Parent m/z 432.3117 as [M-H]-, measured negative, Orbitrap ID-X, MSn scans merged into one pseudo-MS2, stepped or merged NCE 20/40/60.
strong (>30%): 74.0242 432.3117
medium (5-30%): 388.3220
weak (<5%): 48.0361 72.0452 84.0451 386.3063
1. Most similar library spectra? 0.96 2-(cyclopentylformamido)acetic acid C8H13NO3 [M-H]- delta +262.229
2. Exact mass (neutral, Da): 433.3192
3. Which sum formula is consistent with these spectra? C26H43NO4
4. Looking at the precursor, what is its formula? C26H42NO4-
5. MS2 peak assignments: 388.3220 C25H42NO2-, 386.3063 C25H40NO2-, 74.0242 C2H4NO2-
6. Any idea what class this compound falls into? Lipids and lipid-like molecules > Steroids and steroid derivatives
7. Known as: Glycolithocholic acid
8. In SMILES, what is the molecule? CC(CCC(=O)NCC(=O)O)C1CCC2C3CCC4CC(O)CCC4(C)C3CCC12C
9. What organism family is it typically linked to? Hominidae
